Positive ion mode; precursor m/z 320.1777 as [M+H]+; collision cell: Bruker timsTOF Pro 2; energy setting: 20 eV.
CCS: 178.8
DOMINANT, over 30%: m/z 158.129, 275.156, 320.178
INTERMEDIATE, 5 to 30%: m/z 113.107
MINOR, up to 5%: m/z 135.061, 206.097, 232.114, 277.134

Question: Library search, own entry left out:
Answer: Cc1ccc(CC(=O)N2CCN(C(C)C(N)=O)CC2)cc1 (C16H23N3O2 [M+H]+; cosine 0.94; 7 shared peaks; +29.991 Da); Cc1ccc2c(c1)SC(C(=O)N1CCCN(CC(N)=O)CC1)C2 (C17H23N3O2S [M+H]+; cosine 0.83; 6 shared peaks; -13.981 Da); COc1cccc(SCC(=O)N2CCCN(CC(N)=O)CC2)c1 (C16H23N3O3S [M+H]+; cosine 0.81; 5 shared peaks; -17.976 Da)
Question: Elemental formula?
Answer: C17H22FN3O2
Question: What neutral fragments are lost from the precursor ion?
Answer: CH3NO (formamide (or NH3 + CO)) to 275.156
Question: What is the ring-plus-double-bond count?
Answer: 8
Question: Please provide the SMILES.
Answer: CC(C(N)=O)N1CCN(C(=O)CC=Cc2cccc(F)c2)CC1
Question: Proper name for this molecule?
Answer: 2-{4-[4-(3-fluorophenyl)but-3-enoyl]piperazin-1-yl}propanamide
